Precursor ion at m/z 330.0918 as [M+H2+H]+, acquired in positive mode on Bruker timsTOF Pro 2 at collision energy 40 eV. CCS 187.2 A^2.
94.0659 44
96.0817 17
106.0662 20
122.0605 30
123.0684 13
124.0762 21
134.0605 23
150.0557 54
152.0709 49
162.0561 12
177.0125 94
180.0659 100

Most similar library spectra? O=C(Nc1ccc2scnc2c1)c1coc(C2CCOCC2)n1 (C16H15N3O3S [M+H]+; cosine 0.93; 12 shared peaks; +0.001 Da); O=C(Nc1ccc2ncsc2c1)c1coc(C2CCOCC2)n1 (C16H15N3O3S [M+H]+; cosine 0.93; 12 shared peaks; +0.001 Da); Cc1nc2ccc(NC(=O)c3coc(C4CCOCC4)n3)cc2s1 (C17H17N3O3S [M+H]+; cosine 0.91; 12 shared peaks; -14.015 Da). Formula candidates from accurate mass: C15H15ClFNO4 (+4.6 ppm), C11H19FNO5PS (-5.2 ppm), C11H18ClNO8 (-9.8 ppm); 78 CHNOPSFCl formulas within 10 ppm. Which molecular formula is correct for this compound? C15H15ClFNO4. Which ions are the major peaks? 180.0659 C9H10NO3+, 152.0709 C8H10NO2+, 134.0605 C8H8NO+, 124.0762 C7H10NO+, 122.0605 C7H8NO+, 96.0817 C6H10N+. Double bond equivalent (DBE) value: 8. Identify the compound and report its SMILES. O=C(O)C1CN(C(=O)C2CC2c2c(F)cccc2Cl)CCO1.
